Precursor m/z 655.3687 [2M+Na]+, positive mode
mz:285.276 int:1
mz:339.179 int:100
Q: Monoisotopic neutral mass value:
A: 316.1899
Q: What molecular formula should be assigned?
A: C17H24N4O2
Q: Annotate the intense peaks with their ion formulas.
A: 339.179 C17H24N4NaO2+
Q: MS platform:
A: Bruker timsTOF Pro 2
Q: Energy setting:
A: 20 eV
Q: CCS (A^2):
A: 259.4
